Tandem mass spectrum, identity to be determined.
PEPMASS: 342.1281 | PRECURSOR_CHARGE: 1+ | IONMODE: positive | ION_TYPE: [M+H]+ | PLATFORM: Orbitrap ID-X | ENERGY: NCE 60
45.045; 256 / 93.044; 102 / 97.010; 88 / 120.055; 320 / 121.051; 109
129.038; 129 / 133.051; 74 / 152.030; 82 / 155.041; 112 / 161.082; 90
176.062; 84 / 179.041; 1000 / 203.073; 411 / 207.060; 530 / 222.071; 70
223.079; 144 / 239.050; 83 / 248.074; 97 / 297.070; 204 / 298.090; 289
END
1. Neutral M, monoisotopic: 341.1200
2. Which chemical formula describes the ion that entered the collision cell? C16H14F2N7+
3. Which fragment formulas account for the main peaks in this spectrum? 298.090 C15H10F2N5+; 297.070 C14H7F2N6+; 129.038 C6H5F2N+; 121.051 C5H5N4+; 120.055 C6H6N3+
4. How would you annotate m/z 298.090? C15H10F2N5+
5. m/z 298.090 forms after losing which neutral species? CH4N2
6. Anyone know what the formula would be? C16H13F2N7
7. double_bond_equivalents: 13
8. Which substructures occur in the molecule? aniline nitrogen; nitrile; benzene ring; pyrazole; pyrimidine; aryl fluoride
9. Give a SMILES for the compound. CCc1nn(-c2cc(Nc3c(F)cccc3F)ncn2)c(N)c1C#N
10. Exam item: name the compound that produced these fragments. 5-amino-1-[6-(2,6-difluoroanilino)-4-pyrimidinyl]-3-ethyl-1H-pyrazole-4-carbonitrile
